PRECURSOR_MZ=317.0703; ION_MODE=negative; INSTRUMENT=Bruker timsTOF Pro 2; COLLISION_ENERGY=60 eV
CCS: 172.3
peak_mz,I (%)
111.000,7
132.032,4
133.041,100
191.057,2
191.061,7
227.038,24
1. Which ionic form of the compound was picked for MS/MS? [M-H]-
2. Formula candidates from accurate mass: C9H21Cl2N4O2P (-1.1 ppm), C16H15ClN2O3 (+1.4 ppm), C11H21ClF2N2S2 (-8.5 ppm); 77 CHNOPSFCl formulas within 10 ppm
3. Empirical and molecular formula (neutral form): C16H15ClN2O3
4. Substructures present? amide; methoxy; benzene ring; aryl chloride
5. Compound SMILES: COCC(=O)Nc1ccccc1NC(=O)c1ccc(Cl)cc1
6. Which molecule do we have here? 4-chloro-N-[2-(2-methoxyacetamido)phenyl]benzamide
